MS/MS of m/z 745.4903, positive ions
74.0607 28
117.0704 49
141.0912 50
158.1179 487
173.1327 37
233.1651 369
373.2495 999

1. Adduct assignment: [2M+H]+
2. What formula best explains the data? C22H32N2O3
3. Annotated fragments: 373.2495 C22H33N2O3+; 233.1651 C14H21N2O+; 158.1179 C8H16NO2+
4. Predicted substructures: urea, benzene ring
5. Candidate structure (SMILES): CC(C)C1CC(CNC(=O)NC2CCOC3(CCOC3)C2)c2ccccc21
6. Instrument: Bruker timsTOF Pro 2
7. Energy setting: 20/40/60 eV combined
8. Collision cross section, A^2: 273.5
